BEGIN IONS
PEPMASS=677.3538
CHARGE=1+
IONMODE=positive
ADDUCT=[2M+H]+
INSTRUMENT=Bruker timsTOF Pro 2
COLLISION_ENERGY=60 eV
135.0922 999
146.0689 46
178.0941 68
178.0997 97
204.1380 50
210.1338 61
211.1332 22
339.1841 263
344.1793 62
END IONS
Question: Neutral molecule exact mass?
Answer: 338.1743
Question: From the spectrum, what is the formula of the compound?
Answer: C19H22N4O2
Question: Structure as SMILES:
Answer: CC(NC(=O)NC1CCCc2c1cnn2C)c1cc2ccccc2o1
